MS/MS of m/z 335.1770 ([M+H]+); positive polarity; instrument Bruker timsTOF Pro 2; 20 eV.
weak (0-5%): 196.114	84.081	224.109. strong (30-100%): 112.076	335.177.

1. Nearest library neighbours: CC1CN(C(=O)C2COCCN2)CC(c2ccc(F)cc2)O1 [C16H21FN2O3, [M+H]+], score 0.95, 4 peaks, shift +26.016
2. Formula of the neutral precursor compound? C18H23FN2O3
3. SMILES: CC1C(c2cccc(F)c2)OCCN1C(=O)C1CCCC(=O)N1C
